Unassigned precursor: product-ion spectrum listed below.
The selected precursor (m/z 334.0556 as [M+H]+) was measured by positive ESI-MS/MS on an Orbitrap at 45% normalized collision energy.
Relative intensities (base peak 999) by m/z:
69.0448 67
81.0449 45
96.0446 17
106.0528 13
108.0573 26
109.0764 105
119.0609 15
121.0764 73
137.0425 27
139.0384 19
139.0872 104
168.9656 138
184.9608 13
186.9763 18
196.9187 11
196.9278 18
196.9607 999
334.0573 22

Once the [M+H]+ adduct is accounted for, M = 334.0556 - 1.0073 = 333.0483 Da.
The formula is C15H16BrN3O (+1.9 ppm, RDBE 9).
Interpreting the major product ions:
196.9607 C8H6BrO+, loss of C7H11N3
168.9656 C7H6Br+, loss of C8H11N3O
121.0764 C7H9N2+, loss of C8H8BrNO
109.0764 C6H9N2+, loss of C9H8BrNO
69.0448 C3H5N2+, loss of C12H12BrNO
We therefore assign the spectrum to Cc1c(Br)cccc1C(=O)N1CC(Cn2ccnc2)C1, a compound of formula C15H16BrN3O.
